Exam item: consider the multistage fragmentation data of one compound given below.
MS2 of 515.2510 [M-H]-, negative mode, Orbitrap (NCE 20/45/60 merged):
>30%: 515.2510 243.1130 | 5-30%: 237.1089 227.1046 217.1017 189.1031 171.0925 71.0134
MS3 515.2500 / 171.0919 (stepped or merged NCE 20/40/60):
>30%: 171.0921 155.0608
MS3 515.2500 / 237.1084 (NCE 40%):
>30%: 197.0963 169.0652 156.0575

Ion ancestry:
C29H34F3N2O3-, minus C18H23F3O3 gives C11H11N2-
Q: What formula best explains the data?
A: C29H35F3N2O3
Q: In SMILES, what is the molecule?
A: CCc1cc(C(C)=NOCc2ccc(C3CCCCC3)c(C(F)(F)F)c2)ccc1CN1CC(C(=O)O)C1
Q: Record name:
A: Siponimod
